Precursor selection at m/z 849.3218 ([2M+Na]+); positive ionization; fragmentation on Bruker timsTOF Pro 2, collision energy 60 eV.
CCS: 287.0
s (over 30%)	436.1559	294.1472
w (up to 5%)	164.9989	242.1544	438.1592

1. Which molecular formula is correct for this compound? C23H27NO4S
2. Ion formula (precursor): C46H54N2NaO8S2+
3. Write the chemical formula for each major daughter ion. 436.1559 C23H27NNaO4S+; 294.1472 C17H21NNaO2+; 164.9989 C6H6NaO2S+
4. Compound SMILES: CC1(c2ccccc2)CC(NC(=O)C2(S(=O)(=O)c3ccccc3)CCOCC2)C1
5. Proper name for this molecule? 4-(benzenesulfonyl)-N-(3-methyl-3-phenylcyclobutyl)oxane-4-carboxamide
